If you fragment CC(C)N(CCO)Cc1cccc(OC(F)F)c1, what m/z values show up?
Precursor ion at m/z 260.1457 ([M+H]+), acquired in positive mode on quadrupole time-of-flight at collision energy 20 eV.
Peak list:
86.0967 5 C5H12N+
102.0915 6 C5H12NO+
114.0916 3 C6H12NO+
157.0464 82 C8H7F2O+
200.0883 4 C10H12F2NO+
218.0992 19 C10H14F2NO2+
260.1461 100 C13H20F2NO2+
CCS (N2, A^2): 154.7
